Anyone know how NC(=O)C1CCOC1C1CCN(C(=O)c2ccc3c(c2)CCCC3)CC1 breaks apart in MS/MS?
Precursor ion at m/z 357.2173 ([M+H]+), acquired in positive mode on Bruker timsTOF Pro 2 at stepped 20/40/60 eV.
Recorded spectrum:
**LARGE (over 30%)** 159.0808, 357.2176
**MEDIUM (5 to 30%)** 91.0545, 116.0623, 129.0702, 131.0859
**SMALL (up to 5%)** 115.0547
